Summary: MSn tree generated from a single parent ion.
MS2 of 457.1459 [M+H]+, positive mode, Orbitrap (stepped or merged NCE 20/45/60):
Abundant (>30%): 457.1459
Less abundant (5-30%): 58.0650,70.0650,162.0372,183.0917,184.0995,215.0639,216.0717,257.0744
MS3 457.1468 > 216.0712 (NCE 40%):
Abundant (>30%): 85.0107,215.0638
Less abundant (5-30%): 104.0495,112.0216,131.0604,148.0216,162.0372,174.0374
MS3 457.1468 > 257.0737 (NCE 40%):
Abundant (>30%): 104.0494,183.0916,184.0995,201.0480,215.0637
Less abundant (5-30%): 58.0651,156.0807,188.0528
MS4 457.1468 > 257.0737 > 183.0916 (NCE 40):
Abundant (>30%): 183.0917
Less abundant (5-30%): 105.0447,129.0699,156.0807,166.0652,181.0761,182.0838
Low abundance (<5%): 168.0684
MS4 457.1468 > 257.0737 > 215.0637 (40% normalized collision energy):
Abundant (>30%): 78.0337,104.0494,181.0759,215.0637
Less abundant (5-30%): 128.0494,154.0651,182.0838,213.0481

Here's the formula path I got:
C23H26ClN4O2S+ -(C11H14ClN2O2)-> C12H12N2S+
C23H26ClN4O2S+ -(C9H13ClN2O)-> C14H13N2OS+ -(C2H2OS)-> C12H11N2+
C23H26ClN4O2S+ -(C9H13ClN2O)-> C14H13N2OS+ -(C2H2O)-> C12H11N2S+
1. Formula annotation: C23H25ClN4O2S
2. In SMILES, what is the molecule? COc1ccc(NC(=O)CSC2=NC3(CCN(C)CC3)N=C2c2ccccc2)cc1Cl
